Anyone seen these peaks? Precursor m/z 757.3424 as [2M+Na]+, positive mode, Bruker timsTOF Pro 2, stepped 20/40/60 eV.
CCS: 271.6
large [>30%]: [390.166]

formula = C18H21N7O2
rdbe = 12
